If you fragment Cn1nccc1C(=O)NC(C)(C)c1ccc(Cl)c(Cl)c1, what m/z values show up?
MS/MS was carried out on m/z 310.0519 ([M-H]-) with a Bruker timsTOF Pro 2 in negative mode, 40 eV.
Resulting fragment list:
strong (>30%): 81.046 [C4H5N2-] 176.997 212.974 [C9H5Cl2NO-]
medium (5-30%): 192.019 227.999 [C10H8Cl2NO-]
